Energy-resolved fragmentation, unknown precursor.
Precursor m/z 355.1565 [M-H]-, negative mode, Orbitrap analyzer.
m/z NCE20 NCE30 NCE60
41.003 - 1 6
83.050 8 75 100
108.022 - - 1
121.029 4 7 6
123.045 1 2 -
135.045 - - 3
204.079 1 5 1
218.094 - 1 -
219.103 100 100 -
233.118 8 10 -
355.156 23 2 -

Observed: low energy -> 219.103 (C13H15O3-) base peak; high energy -> 83.050 (C5H7O-) base peak.
{"formula": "C21H24O5", "class": "Phenylpropanoids and polyketides / Diarylheptanoids", "name": "Gingerenone A", "smiles": "COc1cc(CCC=CC(=O)CCc2ccc(O)c(OC)c2)ccc1O", "main_family": "Zingiberaceae"}
